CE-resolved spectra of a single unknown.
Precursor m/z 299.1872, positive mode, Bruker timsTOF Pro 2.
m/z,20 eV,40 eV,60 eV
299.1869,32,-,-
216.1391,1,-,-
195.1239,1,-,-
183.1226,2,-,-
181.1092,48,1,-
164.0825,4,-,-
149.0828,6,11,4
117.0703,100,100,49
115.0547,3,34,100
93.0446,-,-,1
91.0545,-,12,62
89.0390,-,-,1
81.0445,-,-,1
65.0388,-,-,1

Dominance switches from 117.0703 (C9H9+) to 115.0547 (C9H7+) across the collision energy range.
1. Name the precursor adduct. [M+H]+
2. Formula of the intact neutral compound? C17H22N4O
3. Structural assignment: COC1CC(c2nc(C)n[nH]2)N(CC=Cc2ccccc2)C1
